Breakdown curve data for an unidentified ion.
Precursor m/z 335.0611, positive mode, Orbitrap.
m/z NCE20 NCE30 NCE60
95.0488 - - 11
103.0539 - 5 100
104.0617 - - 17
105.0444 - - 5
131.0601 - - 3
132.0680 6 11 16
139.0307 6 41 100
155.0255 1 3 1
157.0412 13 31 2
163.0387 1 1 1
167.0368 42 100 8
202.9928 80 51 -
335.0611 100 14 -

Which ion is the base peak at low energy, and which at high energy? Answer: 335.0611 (C16H16ClN2O2S+) and 139.0307 (C8H8Cl+), respectively.
Adduct: [M+H]+
Key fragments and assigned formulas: 202.9928 C8H8ClO2S+, 139.0307 C8H8Cl+, 132.0680 C8H8N2+, 104.0617 C8H8+, 103.0539 C8H7+
Neutral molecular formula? C16H15ClN2O2S
Which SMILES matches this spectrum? Cc1cc(S(=O)(=O)n2c(C)nc3ccccc32)c(C)cc1Cl
Name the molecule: 1-(4-chloro-2,5-dimethylbenzenesulfonyl)-2-methyl-1H-1,3-benzodiazole
